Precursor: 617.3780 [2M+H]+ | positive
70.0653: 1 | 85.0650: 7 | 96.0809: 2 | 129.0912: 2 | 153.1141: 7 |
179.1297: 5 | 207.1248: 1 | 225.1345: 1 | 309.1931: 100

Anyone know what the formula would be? C15H24N4O3. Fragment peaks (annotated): 309.1931 C15H25N4O3+; 179.1297 C9H15N4+; 153.1141 C7H13N4+; 85.0650 C5H9O+. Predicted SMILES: CC(OCC1CCCO1)C(=O)Nc1ccn(C2CCNC2)n1. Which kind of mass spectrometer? Bruker timsTOF Pro 2. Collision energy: 20/40/60 eV combined. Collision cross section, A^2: 259.4.
